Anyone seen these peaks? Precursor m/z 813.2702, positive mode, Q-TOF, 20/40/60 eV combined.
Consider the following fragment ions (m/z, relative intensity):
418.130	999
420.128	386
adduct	[2M+Na]+
neutral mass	395.1401
formula	C22H22ClN3O2
